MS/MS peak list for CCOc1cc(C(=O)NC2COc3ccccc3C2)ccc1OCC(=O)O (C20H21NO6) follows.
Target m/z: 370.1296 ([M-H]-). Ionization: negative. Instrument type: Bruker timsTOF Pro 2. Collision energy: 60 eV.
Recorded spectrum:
big peaks (>30%): 108.022, 107.050 [C7H7O-], 176.035 [C9H6NO3-], 106.042 [C7H6O-], 134.025, 151.028, 109.030, 133.017
CCS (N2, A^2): 203.1
